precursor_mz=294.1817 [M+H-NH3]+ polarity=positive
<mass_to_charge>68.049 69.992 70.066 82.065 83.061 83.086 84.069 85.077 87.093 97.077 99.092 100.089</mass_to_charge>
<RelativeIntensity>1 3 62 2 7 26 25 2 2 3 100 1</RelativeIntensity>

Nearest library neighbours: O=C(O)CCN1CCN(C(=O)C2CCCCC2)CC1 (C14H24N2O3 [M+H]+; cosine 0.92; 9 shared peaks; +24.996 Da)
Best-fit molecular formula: C15H26N4O3
Annotated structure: NC(=O)NC(=O)CCN1CCN(C(=O)CC2CCCC2)CC1
So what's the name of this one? {3-[4-(2-cyclopentylacetyl)piperazin-1-yl]propanoyl}urea
Instrument: Bruker timsTOF Pro 2
CE: 60 eV
CCS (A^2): 177.6
